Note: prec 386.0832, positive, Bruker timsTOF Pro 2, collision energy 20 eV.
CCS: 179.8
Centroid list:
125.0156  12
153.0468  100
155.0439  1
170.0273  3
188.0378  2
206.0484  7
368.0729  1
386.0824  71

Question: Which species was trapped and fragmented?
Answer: [M+H]+
Question: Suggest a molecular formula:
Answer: C17H20ClNO5S
Question: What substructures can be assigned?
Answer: carboxylic acid; amide; benzene ring; aryl chloride
Question: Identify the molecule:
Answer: 2-[2-(2-chlorophenyl)-2-methylpropanoyl]-5,5-dioxo-5lambda6-thia-2-azaspiro[3.4]octane-8-carboxylic acid
Question: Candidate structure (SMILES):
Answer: CC(C)(C(=O)N1CC2(C1)C(C(=O)O)CCS2(=O)=O)c1ccccc1Cl
